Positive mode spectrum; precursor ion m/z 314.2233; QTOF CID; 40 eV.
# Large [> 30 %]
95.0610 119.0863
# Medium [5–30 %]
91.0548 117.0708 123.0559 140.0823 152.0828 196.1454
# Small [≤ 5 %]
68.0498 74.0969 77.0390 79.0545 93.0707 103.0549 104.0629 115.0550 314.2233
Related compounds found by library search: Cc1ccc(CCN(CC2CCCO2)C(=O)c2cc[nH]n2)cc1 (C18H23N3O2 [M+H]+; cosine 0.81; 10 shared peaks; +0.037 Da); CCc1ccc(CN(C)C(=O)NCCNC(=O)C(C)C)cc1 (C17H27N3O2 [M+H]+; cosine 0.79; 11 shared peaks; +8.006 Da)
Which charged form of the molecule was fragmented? [M+H]+
Top-ranked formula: C19H27N3O
Fragment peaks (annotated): 123.0559 C6H7N2O+, 119.0863 C9H11+, 95.0610 C5H7N2+
Motif-indicating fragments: 91.0548 = benzyl/tropylium
SMILES: Cc1ccccc1C(C)N(CC(C)C)C(=O)Cc1cnn(C)c1
